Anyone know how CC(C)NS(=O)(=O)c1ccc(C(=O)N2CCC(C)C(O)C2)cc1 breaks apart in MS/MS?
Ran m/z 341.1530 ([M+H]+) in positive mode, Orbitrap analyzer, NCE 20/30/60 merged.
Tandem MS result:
63.985 / 5 [H2NOS+], 92.049 / 5 [C6H6N+], 95.049 / 6 [C6H7O+], 98.096 / 8 [C6H12N+], 105.033 / 25 [C7H5O+], 120.044 / 24 [C7H6NO+], 121.028 / 21, 162.091 / 28 [C10H12NO+], 184.006 / 9 [C7H6NO3S+], 226.053 / 100 [C10H12NO3S+], 323.142 / 21 [C16H23N2O3S+], 341.152 / 27 [C16H25N2O4S+]
